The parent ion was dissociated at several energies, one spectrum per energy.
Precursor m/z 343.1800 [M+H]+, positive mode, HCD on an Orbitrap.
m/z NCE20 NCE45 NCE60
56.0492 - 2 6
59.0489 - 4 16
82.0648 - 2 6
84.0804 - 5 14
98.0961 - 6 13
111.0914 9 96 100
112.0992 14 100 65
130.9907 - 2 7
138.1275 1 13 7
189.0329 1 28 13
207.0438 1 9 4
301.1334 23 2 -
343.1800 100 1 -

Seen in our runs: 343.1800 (C15H27N4O3S+) tops the low-energy scan, 111.0914 (C6H11N2+) tops the high-energy scan.
fragments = 301.1334 C12H21N4O3S+; 189.0329 C6H9N2O3S+; 138.1275 C9H16N+; 112.0992 C6H12N2+; 111.0914 C6H11N2+; 98.0961 C6H12N+; 84.0804 C5H10N+; 59.0489 C3H7O+
formula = C15H26N4O3S
smiles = COCCn1cc(S(=O)(=O)N2CC(N3CCCC3)CC2C)cn1
